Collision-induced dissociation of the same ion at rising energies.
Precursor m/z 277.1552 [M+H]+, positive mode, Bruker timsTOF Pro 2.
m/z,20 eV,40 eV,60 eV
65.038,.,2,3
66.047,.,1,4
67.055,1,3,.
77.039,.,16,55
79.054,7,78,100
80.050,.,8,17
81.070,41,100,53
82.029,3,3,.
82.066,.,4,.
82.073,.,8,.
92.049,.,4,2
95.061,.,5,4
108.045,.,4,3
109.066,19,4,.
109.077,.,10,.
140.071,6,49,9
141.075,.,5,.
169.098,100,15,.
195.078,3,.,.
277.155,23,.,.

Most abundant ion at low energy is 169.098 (C8H13N2O2+); at high energy it is 79.054 (C6H7+).
Fragments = 169.098 C8H13N2O2+, 140.071 C7H10NO2+, 109.066 C7H9O+, 81.070 C6H9+, 80.050 C5H6N+, 79.054 C6H7+, 77.039 C6H5+
Formula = C15H20N2O3
Smiles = COCc1cc(C2CN(C(=O)C3CC3C3CC3)C2)no1
